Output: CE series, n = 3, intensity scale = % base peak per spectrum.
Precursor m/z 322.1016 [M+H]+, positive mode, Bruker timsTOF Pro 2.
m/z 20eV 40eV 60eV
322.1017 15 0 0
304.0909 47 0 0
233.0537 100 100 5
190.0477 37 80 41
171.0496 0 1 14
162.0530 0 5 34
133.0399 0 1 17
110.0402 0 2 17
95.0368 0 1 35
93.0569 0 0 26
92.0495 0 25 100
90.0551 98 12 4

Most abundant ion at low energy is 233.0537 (C9H8F3N2O2+); at high energy it is 92.0495 (C6H6N+).
Annotated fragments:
304.0909 C12H13F3N3O3+, 233.0537 C9H8F3N2O2+, 190.0477 C8H7F3NO+, 162.0530 C7H7F3N+, 133.0399 C7H5N2O+, 95.0368 C5H5NO+, 93.0569 C6H7N+, 92.0495 C6H6N+
Give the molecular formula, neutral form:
C12H14F3N3O4
Structure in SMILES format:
O(CC(F)(F)F)c1ncccc1CNC(=O)NCCC(=O)O
